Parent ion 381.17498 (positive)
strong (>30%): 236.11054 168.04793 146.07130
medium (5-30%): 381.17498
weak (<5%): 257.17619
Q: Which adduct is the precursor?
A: [M+H]+
Q: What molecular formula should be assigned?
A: C21H24N4OS
Q: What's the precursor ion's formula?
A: C21H25N4OS+
Q: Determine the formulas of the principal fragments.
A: 236.11054 C13H18NOS+; 168.04793 C8H10NOS+; 146.07130 C8H8N3+
Q: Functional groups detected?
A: amide, pyridine, thiophene, pyrazole
Q: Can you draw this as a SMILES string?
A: O=C(Cc1cccs1)N(CCn1ccc(-c2ccncc2)n1)C1CCCC1
Q: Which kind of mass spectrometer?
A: Orbitrap ID-X
Q: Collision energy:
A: 30% (normalized)
